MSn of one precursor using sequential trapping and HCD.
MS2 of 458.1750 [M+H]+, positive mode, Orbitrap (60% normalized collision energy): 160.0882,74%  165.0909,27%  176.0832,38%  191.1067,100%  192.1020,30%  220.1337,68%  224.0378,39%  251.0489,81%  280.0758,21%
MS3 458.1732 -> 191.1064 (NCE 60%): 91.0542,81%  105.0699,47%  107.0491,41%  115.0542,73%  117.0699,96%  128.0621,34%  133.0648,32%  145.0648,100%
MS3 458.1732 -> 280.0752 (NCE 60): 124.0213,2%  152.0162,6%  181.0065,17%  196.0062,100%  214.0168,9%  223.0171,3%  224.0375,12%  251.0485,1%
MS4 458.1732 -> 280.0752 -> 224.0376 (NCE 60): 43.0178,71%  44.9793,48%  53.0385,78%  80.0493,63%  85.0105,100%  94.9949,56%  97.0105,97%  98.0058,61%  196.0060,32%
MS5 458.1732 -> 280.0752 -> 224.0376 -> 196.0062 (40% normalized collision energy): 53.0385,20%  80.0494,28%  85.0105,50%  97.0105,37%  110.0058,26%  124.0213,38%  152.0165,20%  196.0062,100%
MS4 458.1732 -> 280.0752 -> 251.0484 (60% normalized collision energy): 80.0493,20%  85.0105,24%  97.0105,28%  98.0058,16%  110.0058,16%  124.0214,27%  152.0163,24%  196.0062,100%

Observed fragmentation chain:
C23H28N3O5S+ -(C11H13N3O3S)-> C12H15O2+
C23H28N3O5S+ -(C11H14O2)-> C12H14N3O3S+ -(C2H4N2)-> C10H10NO3S+ -(C2H4)-> C8H6NO3S+
C23H28N3O5S+ -(C11H14O2)-> C12H14N3O3S+ -(CH3N)-> C11H11N2O3S+
Formula: C23H27N3O5S
Smiles: CCOC(=O)c1sc2nc(CN3CCc4cc(OC)c(OC)cc4C3C)[nH]c(=O)c2c1C
